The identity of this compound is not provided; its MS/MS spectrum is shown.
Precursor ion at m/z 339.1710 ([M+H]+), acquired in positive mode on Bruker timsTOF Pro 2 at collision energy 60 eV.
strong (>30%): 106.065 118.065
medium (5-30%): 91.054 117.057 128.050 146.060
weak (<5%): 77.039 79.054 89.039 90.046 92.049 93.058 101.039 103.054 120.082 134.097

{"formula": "C20H22N2O3", "smiles": "CCOC(=O)CCc1ccc(NC(=O)C2CC2c2cccnc2)cc1"}
